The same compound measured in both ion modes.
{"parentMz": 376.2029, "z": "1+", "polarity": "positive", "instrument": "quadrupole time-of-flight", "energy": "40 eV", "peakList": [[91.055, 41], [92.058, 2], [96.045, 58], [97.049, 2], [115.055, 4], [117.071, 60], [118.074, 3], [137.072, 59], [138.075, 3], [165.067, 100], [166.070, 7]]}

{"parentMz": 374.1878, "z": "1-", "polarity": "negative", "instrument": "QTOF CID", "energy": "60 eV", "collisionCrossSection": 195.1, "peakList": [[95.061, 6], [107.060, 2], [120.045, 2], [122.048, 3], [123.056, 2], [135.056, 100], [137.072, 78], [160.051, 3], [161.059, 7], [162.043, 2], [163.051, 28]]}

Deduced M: 375.1956 from 376.2029 as [M+H]+; 375.1951 from 374.1878 as [M-H]-.
{"formula": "C23H25N3O2", "fragments": "from the [M-H]- precursor, 163.051 C8H7N2O2-, 160.051 C8H6N3O-, 137.072 C7H9N2O-, 135.056 C7H7N2O-, 95.061 C5H7N2-", "smiles": "c1cccc(CCC(NC(=O)Cc2c(C)nc(C)[nH]c2=O)c2ccccc2)c1"}
